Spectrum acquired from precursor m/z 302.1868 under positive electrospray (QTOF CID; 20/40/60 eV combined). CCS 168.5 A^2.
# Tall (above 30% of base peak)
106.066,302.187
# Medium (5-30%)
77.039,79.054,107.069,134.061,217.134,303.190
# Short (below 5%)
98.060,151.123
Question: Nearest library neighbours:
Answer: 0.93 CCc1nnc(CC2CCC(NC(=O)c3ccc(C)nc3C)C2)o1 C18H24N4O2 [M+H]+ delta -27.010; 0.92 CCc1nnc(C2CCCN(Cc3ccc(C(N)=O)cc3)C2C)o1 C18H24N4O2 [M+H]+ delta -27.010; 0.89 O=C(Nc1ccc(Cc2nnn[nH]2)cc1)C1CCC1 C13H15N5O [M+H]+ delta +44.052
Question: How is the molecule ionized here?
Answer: [M+H]+
Question: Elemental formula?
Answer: C17H23N3O2
Question: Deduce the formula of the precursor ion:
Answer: C17H24N3O2+
Question: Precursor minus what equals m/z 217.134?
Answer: C4H7NO
Question: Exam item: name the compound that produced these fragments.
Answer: 1-[1-(3,5-dimethylpyridine-2-carbonyl)piperidin-3-yl]pyrrolidin-2-one
Question: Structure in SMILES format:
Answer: Cc1cnc(C(=O)N2CCCC(N3CCCC3=O)C2)c(C)c1
